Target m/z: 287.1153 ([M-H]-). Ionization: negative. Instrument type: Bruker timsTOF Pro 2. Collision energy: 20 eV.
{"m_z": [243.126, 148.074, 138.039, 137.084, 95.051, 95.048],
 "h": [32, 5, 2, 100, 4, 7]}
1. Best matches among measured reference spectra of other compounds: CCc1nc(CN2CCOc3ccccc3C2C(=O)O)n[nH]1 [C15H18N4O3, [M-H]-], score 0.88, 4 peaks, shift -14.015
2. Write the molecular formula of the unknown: C14H16N4O3
3. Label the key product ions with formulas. 243.126 C13H15N4O-; 137.084 C6H9N4-; 95.051 C6H7O-
4. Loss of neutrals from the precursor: CO2 (carbon dioxide) to 243.126
5. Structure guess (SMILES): Cc1n[nH]c(CN2CCOc3ccccc3C2C(=O)O)n1
6. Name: 4-[(3-methyl-1H-1,2,4-triazol-5-yl)methyl]-2,3,4,5-tetrahydro-1,4-benzoxazepine-5-carboxylic acid
